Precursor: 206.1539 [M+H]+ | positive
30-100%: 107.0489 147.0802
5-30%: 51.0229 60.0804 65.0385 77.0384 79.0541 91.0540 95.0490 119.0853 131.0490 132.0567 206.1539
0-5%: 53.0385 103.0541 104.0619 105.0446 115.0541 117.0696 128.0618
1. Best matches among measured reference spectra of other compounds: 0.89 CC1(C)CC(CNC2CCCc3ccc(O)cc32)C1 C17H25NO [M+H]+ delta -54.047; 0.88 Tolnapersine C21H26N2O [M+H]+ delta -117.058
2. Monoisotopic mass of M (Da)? 205.1467
3. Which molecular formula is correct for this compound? C13H19NO
4. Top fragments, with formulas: 147.0802 C10H11O+; 107.0489 C7H7O+; 91.0540 C7H7+
5. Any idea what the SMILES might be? CCCNC1CCc2c(O)cccc2C1
6. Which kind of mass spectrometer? Orbitrap ID-X, MSn scans merged into one pseudo-MS2
7. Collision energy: stepped or merged NCE 20/30/40/60
